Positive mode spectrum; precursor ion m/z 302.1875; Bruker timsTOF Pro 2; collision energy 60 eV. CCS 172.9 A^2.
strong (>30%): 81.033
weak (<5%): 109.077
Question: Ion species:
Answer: [M+H]+
Question: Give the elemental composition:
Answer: C17H23N3O2
Question: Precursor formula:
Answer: C17H24N3O2+
Question: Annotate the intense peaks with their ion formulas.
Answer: 81.033 C5H5O+
Question: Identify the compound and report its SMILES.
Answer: Cc1cc(C)n(CC(=O)N(Cc2ccco2)C2CCCC2)n1
